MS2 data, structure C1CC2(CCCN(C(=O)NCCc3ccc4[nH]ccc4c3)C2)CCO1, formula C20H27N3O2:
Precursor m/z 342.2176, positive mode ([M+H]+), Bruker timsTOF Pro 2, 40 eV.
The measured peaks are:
[93.0706,53]
[95.0864,28]
[110.0971,85]
[138.0926,29]
[144.0816,100]
[152.1078,64]
[156.1392,49]
[182.1180,44]
CCS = 179.0
